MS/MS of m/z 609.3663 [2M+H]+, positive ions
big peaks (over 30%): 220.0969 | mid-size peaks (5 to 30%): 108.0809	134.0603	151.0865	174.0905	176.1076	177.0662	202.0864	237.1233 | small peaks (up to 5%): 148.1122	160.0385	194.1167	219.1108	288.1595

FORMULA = C17H24N2O3
GROUPS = amide, benzene ring
SMILES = CCC(OC1CCCC1)C(=O)Nc1cc(C(N)=O)ccc1C
INSTRUMENT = Bruker timsTOF Pro 2
COLLISION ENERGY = 60 eV
CCS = 259.6
